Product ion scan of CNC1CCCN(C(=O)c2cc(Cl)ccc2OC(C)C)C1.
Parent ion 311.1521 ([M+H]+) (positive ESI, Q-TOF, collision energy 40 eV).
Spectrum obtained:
238.0634	4	C12H13ClNO2+
197.0363	2	C10H10ClO2+
179.0262	11	C10H8ClO+
154.9900	100	C7H4ClO2+
126.9951	6	C6H4ClO+
99.0001	4	C5H4Cl+
84.0812	17	C5H10N+
